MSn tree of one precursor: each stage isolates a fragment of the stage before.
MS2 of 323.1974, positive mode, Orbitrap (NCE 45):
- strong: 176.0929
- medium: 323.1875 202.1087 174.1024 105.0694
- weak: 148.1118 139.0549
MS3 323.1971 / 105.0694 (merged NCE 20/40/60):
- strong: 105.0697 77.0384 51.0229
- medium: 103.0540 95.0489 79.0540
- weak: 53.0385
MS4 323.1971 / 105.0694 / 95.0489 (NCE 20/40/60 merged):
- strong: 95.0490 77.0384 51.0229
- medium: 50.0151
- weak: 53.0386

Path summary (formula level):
C18H23N6+, minus C10H14N6 gives C8H9+
1. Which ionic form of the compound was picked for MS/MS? [M+H]+
2. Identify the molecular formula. C18H22N6
3. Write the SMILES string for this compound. Cn1cnc2c(N3CCN(CCc4ccccc4)CC3)ncnc21
4. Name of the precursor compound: 9-methyl-6-[4-(2-phenylethyl)piperazin-1-yl]-9H-purine
